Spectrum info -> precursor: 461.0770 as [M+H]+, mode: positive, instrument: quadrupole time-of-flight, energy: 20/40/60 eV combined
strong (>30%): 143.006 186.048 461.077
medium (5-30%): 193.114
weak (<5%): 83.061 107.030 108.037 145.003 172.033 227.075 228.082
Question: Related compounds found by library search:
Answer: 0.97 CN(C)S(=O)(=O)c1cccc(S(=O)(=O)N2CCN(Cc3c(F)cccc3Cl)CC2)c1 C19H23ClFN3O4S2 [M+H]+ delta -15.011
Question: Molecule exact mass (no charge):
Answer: 460.0694
Question: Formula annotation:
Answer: C19H22ClFN2O4S2
Question: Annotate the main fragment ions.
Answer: 193.114 C11H14FN2+, 186.048 C9H10ClFN+, 143.006 C7H5ClF+
Question: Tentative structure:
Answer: Cc1ccc(S(C)(=O)=O)cc1S(=O)(=O)N1CCN(Cc2c(F)cccc2Cl)CC1
Question: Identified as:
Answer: 1-[(2-chloro-6-fluorophenyl)methyl]-4-(5-methanesulfonyl-2-methylbenzenesulfonyl)piperazine
